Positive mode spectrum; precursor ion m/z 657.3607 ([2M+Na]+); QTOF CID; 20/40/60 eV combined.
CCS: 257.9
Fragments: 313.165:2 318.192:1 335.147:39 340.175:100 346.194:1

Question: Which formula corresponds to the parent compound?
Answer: C16H23N5O2
